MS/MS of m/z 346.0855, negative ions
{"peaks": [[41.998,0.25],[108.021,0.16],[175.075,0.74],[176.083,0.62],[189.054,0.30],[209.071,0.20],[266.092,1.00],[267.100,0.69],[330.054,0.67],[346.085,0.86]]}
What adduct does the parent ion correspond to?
[M-H]-
Which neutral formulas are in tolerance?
C9H11F6N7O (-0.4 ppm), C13H21ClF3NO2S (-1.7 ppm), C16H17N3O4S (-3.5 ppm), C14H16F3N3O2S (+3.6 ppm), C14H11F2N7O2 (-4.2 ppm); 42 CHNOPSFCl formulas within 5 ppm
Write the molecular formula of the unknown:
C16H17N3O4S
Identify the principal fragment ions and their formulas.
330.054 C15H12N3O4S-, 176.083 C9H10N3O-, 175.075 C9H9N3O-, 41.998 CNO-
Identify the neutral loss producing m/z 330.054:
CH4
Molecular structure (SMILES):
c1c(NS(=O)(=O)c2ccccc2OC)ccc2c1CN(C)C(=O)N2
So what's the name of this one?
PFI-1
Instrument:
Orbitrap ID-X
Collision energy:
45% (normalized)
